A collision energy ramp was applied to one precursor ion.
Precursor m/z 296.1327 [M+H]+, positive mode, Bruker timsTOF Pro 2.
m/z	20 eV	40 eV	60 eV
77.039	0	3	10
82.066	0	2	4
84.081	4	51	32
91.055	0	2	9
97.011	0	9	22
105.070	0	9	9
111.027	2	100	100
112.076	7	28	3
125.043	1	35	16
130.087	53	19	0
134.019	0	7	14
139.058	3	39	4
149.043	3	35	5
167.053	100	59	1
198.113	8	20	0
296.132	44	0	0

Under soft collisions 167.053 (C9H11OS+) leads; under hard collisions 111.027 (C6H7S+) leads.
Q: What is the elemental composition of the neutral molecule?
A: C15H21NO3S
Q: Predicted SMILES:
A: C(=O)(CCCc1ccc(C)s1)N1CCC(C)(C(=O)O)C1
